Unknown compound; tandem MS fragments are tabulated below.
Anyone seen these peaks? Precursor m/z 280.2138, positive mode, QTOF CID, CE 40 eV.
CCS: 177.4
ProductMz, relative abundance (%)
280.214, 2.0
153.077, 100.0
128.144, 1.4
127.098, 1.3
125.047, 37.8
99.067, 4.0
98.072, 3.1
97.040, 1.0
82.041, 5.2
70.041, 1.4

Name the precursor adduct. [M+H]+. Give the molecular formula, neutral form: C14H25N5O. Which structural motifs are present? urea. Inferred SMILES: C(C)n1nncc1CNC(=O)NC1CC1CC(C)(C)C.
